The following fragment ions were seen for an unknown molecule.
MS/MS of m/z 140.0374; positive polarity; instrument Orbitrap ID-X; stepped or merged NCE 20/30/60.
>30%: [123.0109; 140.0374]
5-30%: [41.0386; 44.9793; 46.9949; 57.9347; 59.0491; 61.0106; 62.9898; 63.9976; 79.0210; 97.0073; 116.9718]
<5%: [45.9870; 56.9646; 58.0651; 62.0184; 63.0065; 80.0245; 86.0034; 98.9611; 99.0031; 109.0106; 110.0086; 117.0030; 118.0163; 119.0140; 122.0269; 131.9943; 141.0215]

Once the [M+H]+ adduct is accounted for, M = 140.0374 - 1.0073 = 139.0301 Da.
Which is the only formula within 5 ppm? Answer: C3H9NO3S (-1.4 ppm, RDBE 0).
Here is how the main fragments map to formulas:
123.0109 C3H7O3S+, loss of ammonia (H3N)
79.0210 C2H7OS+, loss of CH3NO2
61.0106 C2H5S+, loss of CH5NO3
46.9949 CH3S+, loss of C2H7NO3
41.0386 C3H5+, loss of H5NO3S
Annotation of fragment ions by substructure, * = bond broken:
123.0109 *CCCS(=O)(=O)O
State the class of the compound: Organosulfonic acids and derivatives
The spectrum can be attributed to 3-Amino-1-propanesulfonic acid, C3H9NO3S, NCCCS(=O)(=O)O.
